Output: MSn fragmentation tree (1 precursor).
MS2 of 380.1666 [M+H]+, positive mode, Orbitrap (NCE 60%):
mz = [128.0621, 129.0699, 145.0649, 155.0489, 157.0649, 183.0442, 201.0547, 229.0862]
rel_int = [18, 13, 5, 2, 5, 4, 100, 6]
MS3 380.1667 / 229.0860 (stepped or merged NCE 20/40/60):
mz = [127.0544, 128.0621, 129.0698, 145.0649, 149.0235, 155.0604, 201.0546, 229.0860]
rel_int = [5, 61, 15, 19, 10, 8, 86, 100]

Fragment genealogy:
C20H24F2NO4+, minus C6H11F2NO gives C14H13O3+
Formula	C20H23F2NO4
Smiles	o1c(CN2CCC(O)(C(F)F)CC2)ccc1-c1ccc(C(=O)OCC)cc1
